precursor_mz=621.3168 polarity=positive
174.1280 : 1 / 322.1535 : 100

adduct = [2M+Na]+
formula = C17H21N3O2
smiles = Cc1cc(NC(=O)CN2CCCC2Cc2ccccc2)no1
instrument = Bruker timsTOF Pro 2
collision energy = 20/40/60 eV combined
ccs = 257.9
